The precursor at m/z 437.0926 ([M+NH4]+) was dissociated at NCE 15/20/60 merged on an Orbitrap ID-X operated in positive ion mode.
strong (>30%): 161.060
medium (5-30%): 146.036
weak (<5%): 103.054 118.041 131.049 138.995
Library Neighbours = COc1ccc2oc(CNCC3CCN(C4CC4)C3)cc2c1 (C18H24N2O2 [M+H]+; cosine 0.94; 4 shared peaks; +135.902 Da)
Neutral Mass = 419.0594
Candidate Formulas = C8H18ClF4N7O2S2 (-0.1 ppm), C22H15ClN3O2P (-0.6 ppm), C10H22Cl2F2N3O6P (-0.9 ppm), C20H18ClNO5S (-1.5 ppm); 132 CHNOPSFCl formulas within 5 ppm
Formula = C20H18ClNO5S
Fragments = 161.060 C10H9O2+
Groups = amide; sulfone; methoxy; benzene ring; furan; aryl chloride
Smiles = COc1cccc2cc(CNC(=O)C3(S(=O)(=O)c4ccc(Cl)cc4)CC3)oc12
